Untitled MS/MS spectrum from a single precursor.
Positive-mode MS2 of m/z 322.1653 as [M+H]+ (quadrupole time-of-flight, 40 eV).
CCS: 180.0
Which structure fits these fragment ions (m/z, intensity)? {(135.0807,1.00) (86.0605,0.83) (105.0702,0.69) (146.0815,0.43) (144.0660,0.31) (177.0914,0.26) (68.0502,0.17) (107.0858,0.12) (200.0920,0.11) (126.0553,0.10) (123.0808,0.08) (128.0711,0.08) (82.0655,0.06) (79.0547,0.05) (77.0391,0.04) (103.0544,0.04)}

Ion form [M+H]+; neutral M computed as 322.1653 - 1.0073 = 321.1580.
Taking C17H23NO5 from the 27 candidates at 10 ppm (+1.2 ppm error, RDBE 7).
Annotated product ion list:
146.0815 C6H12NO3+, loss of C11H12O2
144.0660 C6H10NO3+, loss of C11H14O2
135.0807 C9H11O+, loss of C8H13NO4
105.0702 C8H9+, loss of C9H15NO5
86.0605 C4H8NO+, loss of C13H16O4
Suggested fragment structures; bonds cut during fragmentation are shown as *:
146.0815 *N1CC(O)CC1C(=O)OC
144.0660 *N1CC(O)CC1C(=O)OC
135.0807 *COc1cccc(C)c1C
105.0702 *c1cccc(C)c1C
The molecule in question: methyl (2S,4R)-1-[3-(2,3-dimethylphenoxy)propanoyl]-4-hydroxypyrrolidine-2-carboxylate (C17H23NO5), SMILES c1(C)cccc(OCCC(=O)N2CC(O)CC2C(=O)OC)c1C.
